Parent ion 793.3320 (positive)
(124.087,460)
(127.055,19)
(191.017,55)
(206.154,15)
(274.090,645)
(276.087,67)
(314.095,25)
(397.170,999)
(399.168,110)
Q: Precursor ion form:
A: [2M+H]+
Q: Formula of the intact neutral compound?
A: C21H24N4O2S
Q: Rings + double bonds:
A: 12
Q: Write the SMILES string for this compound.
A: c1ccc2c(S(=O)(=O)N3CCCCC3c3nnc4n3CCCC4)cccc2c1
Q: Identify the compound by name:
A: 1-(naphthalene-1-sulfonyl)-2-{5H,6H,7H,8H-[1,2,4]triazolo[4,3-a]pyridin-3-yl}piperidine
Q: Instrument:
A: Bruker timsTOF Pro 2
Q: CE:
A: 60 eV
Q: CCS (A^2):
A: 279.6
